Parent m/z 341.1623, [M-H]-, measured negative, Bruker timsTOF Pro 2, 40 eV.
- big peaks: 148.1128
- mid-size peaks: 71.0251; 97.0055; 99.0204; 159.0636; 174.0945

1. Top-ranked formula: C18H22N4O3
2. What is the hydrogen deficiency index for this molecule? 10
3. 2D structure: Cc1cccc(C(C)C)c1NC(=O)C(=O)NCc1nc(C2CC2)no1
